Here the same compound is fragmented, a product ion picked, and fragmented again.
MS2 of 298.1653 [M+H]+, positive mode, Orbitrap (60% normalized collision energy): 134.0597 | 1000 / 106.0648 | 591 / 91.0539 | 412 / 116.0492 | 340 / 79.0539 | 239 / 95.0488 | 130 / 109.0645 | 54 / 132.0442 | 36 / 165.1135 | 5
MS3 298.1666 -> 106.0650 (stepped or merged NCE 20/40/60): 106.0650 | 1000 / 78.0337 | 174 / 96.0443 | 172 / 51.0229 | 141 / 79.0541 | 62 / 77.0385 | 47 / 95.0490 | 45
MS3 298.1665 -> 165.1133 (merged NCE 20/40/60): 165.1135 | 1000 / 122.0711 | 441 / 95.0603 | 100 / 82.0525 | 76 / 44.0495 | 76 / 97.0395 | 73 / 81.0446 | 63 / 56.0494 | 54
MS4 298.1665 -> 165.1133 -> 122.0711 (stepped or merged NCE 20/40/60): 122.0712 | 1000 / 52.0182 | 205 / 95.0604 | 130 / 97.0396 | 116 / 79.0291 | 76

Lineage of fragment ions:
C16H20N5O+ -(C9H12N4O)-> C7H8N+
C16H20N5O+ -(C8H7NO)-> C8H13N4+ -(C2H5N)-> C6H8N3+
1. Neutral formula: C16H19N5O
2. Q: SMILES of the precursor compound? CNc1ccccc1C(=O)N1CCN(c2cnccn2)CC1
